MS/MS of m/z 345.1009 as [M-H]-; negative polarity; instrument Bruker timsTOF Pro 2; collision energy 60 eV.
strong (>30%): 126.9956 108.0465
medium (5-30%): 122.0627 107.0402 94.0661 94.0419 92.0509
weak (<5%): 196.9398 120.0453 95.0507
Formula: C18H19ClN2O3
Smiles: Cc1cccn(CC(=O)NC2CCCOc3c(Cl)cccc32)c1=O
Name: N-(9-chloro-2,3,4,5-tetrahydro-1-benzoxepin-5-yl)-2-(3-methyl-2-oxo-1,2-dihydropyridin-1-yl)acetamide
